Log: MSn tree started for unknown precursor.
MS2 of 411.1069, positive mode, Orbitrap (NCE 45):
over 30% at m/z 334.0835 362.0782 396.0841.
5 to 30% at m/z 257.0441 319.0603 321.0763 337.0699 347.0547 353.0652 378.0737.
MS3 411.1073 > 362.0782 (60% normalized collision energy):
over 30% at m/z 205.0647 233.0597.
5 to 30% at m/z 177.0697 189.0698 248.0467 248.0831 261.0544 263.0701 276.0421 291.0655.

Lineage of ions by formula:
C22H19O8+ -(CH5O2)-> C21H14O6+
1. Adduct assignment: [M+H]+
2. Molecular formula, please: C22H18O8
3. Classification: Lignans, neolignans and related compounds > Arylnaphthalene lignans
4. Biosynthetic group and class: Shikimates and Phenylpropanoids; Lignans; Arylnaphthalene and aryltetralin lignans
5. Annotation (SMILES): COc1cc(-c2c3c(c(O)c4cc5c(cc24)OCO5)COC3=O)cc(OC)c1OC
6. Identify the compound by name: Dehydropodophyllotoxin
